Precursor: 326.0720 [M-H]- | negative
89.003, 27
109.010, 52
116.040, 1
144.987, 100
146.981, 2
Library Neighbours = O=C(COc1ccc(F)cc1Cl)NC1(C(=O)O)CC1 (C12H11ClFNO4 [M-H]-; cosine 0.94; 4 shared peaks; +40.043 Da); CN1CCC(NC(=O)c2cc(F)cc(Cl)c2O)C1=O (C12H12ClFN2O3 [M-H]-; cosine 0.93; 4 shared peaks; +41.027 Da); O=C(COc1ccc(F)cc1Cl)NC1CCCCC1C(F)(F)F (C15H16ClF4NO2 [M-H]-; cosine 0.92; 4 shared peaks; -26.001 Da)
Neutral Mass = 327.0786
Formula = C14H15ClFN3O3
Fragments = 144.987 C6H3ClFO-, 109.010 C6H2FO-, 89.003 C6HO-
Smiles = c1(C(C)NC(=O)C(C)Oc2ccc(F)cc2Cl)nc(C)no1
Name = 2-(2-chloro-4-fluorophenoxy)-N-[1-(3-methyl-1,2,4-oxadiazol-5-yl)ethyl]propanamide
Instrument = Bruker timsTOF Pro 2
Collision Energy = 60 eV
Ccs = 174.0
